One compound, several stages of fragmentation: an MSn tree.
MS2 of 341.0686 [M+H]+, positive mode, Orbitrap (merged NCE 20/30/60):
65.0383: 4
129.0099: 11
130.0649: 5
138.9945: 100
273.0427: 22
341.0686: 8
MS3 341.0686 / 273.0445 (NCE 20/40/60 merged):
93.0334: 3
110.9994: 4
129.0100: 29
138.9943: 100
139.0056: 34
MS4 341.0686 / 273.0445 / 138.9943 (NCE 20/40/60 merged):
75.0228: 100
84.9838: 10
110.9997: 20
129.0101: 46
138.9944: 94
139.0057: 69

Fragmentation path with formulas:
C18H14ClN2O3+, minus C4H4O gives C14H10ClN2O2+, minus C7H6N2O gives C7H4ClO+
1. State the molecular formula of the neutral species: C18H13ClN2O3
2. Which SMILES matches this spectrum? O=C(c1cccc(Cl)c1)N1N=C(c2ccco2)CC1c1ccco1
